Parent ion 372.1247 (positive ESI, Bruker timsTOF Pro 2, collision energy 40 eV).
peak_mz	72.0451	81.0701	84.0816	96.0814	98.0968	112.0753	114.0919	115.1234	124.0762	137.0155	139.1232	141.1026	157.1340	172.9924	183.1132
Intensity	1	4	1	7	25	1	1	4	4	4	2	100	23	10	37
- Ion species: [M+H]+
- What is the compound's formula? C17H23Cl2N3O2
- What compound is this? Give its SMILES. CC(=O)NCC1CCCN(C(=O)NC(C)c2cc(Cl)ccc2Cl)C1
